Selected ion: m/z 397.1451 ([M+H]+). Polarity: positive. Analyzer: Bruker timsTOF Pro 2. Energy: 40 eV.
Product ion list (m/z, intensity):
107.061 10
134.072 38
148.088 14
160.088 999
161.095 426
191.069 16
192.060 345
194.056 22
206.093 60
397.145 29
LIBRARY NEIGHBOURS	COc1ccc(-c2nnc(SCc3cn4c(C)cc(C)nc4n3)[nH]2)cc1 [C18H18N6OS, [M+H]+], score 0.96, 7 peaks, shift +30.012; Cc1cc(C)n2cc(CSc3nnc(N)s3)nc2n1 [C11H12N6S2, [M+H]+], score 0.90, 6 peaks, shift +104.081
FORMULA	C19H20N6O2S
FRAGMENTS	206.093 C10H12N3O2+, 192.060 C9H10N3S+, 160.088 C9H10N3+, 134.072 C7H8N3+
SMILES	COc1ccc(-c2nnc(SCc3cn4c(C)cc(C)nc4n3)[nH]2)c(OC)c1
NAME	3-(2,4-dimethoxyphenyl)-5-[({5,7-dimethylimidazo[1,2-a]pyrimidin-2-yl}methyl)sulfanyl]-4H-1,2,4-triazole
